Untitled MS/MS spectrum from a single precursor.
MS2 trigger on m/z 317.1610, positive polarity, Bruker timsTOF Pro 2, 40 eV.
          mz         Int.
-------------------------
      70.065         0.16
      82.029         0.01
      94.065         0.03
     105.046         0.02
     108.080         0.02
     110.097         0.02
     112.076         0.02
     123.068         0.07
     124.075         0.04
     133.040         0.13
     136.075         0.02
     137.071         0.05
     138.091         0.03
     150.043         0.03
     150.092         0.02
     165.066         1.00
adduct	[M+H]+
neutral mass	316.1535
precursor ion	C16H21N4O3+
fragments	165.066 C8H9N2O2+, 137.071 C7H9N2O+, 133.040 C7H5N2O+, 124.075 C7H10NO+, 70.065 C4H8N+
diagnostic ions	70.065 = pyrrolinium (proline/pyrrolidine immonium)
formula	C16H20N4O3
rdbe	9
groups	methoxy; urea; pyridine; pyrrolidine
smiles	COc1cc(CNC(=O)N2CCCC2c2cc(C)no2)ccn1
